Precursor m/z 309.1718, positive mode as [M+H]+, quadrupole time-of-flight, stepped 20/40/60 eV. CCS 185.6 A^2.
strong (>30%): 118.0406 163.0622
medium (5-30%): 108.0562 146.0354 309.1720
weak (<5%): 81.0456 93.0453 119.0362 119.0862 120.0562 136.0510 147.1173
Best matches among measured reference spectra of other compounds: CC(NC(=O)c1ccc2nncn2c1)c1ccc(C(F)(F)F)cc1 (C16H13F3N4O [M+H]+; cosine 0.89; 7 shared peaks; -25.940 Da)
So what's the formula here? C18H20N4O
RDB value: 11
Output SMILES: CCc1ccc(C(C)(C)NC(=O)c2ccc3nncn3c2)cc1
Proposed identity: N-[2-(4-ethylphenyl)propan-2-yl]-[1,2,4]triazolo[4,3-a]pyridine-6-carboxamide
